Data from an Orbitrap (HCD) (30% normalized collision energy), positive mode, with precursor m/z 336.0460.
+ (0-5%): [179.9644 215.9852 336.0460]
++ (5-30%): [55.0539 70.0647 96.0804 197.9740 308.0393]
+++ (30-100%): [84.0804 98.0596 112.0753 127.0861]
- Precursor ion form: [M+H]+
- Which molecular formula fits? C13H14BrN5O
- Parent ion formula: C13H15BrN5O+
- Main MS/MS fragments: 112.0753 C6H10NO+; 98.0596 C5H8NO+; 96.0804 C6H10N+; 84.0804 C5H10N+; 70.0647 C4H8N+; 55.0539 C4H7+
- Do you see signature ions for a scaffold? 70.0647 = pyrrolinium (proline/pyrrolidine immonium)
- Putative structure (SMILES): O=C(Cn1nnc(-c2ccc(Br)cc2)n1)N1CCCC1
